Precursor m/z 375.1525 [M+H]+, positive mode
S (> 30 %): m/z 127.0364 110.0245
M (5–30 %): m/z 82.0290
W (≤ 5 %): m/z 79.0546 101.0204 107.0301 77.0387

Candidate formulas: C17H21F3N2O4 (-0.3 ppm), C15H18N8O4 (+0.3 ppm), C20H20F2N2O3 (+2.7 ppm), C10H18F4N8O3 (+3.8 ppm), C11H26N4O8S (-5.1 ppm); 104 CHNOPSFCl formulas within 10 ppm
Neutral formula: C20H20F2N2O3
Precursor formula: C20H21F2N2O3+
Annotation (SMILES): C1=CC2CC1C1C(=O)N(CC(=O)NC(C)Cc3c(F)cccc3F)C(=O)C21
MS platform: Bruker timsTOF Pro 2
Which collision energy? 60 eV
Collision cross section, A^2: 181.8
